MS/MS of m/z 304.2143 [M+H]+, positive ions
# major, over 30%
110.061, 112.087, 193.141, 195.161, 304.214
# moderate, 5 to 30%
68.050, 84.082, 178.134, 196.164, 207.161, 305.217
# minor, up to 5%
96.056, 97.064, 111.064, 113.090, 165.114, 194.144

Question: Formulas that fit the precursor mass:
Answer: C16H25N5O (+3.7 ppm), C16H33NS2 (+5.2 ppm), C11H25F4N5 (+8.0 ppm), C15H29NO5 (+8.1 ppm); 8 CHNOPSFCl formulas within 10 ppm
Question: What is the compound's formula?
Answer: C16H25N5O
Question: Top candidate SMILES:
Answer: Cc1noc(C)c1CN1CCCCC1c1n[nH]c(C(C)C)n1
Question: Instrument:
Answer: Bruker timsTOF Pro 2
Question: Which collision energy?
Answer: stepped 20/40/60 eV
Question: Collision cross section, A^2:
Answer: 174.3
